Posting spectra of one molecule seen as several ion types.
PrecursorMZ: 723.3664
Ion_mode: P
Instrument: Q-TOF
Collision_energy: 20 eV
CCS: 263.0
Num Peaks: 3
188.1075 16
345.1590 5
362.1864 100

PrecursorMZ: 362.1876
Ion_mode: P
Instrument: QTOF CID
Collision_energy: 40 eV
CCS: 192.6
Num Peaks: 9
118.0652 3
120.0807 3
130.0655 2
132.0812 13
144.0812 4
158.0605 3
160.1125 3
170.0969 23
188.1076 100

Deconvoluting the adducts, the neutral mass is 361.1796 from 723.3664 as [2M+H]+, 361.1803 from 362.1876 as [M+H]+.
formula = C22H23N3O2
fragments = from the [M+H]+ precursor, 188.1076 C12H14NO+; 170.0969 C12H12N+; 158.0605 C10H8NO+; 144.0812 C10H10N+; 132.0812 C9H10N+
smiles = Cc1ccc2[nH]c(C(=O)NC(C)c3cccc(N4CCCC4=O)c3)cc2c1
name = 5-methyl-N-{1-[3-(2-oxopyrrolidin-1-yl)phenyl]ethyl}-1H-indole-2-carboxamide
